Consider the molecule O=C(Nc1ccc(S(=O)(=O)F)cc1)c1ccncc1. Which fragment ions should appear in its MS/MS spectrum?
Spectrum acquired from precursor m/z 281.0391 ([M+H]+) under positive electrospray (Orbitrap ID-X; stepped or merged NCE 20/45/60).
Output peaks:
BIG PEAKS (over 30%): 79.0413 [C5H5N+] 281.0394 [C12H10FN2O3S+]. MID-SIZE PEAKS (5 to 30%): 80.0491 [C5H6N+] 96.0440. SMALL PEAKS (up to 5%): 78.0334 [C5H4N+] 106.0284 [C6H4NO+] 111.0312.
